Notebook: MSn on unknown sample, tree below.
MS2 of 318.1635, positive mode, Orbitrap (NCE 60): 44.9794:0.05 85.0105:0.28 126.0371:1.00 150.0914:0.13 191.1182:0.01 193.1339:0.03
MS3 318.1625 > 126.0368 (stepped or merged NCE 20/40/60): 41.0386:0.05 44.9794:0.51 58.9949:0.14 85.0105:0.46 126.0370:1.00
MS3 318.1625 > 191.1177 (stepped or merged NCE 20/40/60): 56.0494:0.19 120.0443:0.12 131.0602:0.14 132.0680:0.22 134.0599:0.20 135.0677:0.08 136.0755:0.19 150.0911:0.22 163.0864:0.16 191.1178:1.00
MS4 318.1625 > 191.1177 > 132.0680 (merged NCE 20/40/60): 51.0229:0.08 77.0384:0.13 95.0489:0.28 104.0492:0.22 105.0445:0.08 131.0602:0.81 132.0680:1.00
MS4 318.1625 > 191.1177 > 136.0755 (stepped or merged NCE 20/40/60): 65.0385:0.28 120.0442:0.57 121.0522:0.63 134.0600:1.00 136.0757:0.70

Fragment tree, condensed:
C17H24N3OS+ -(C11H16N2O)-> C6H8NS+
C17H24N3OS+ -(C6H9NS)-> C11H15N2O+ -(C3H7O)-> C8H8N2+
C17H24N3OS+ -(C6H9NS)-> C11H15N2O+ -(C3H5N)-> C8H10NO+
Q: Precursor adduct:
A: [M+H]+
Q: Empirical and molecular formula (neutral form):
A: C17H23N3OS
Q: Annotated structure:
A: c1(C)nc(C)c(CN2CCN(c3ccccc3OC)CC2)s1
Q: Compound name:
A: 1-[(2,4-dimethyl-1,3-thiazol-5-yl)methyl]-4-(2-methoxyphenyl)piperazine
